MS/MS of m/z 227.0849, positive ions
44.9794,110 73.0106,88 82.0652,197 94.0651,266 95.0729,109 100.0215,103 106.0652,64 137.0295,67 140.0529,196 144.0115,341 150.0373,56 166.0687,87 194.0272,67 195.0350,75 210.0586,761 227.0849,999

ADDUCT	[M+H]+
FORMULA	C10H14N2O2S
FRAGMENTS	210.0586 C10H12NO2S+; 195.0350 C9H9NO2S+; 166.0687 C9H12NS+; 144.0115 C5H6NO2S+; 140.0529 C7H10NS+; 137.0295 C7H7NS+; 100.0215 C4H6NS+; 82.0652 C5H8N+
SMILES	Cc1nc(C2CCNCC2)sc1C(=O)O
INSTRUMENT	Orbitrap ID-X, MSn scans merged into one pseudo-MS2
COLLISION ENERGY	stepped or merged NCE 20/40/45/60
